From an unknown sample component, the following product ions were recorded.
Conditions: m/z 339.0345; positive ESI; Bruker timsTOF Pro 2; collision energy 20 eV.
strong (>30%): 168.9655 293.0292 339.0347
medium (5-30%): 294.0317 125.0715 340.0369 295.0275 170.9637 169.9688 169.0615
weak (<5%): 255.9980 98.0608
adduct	[M+H]+
formula	C14H15BrN2O3
smiles	Cc1conc1CN(CC(=O)O)Cc1cccc(Br)c1
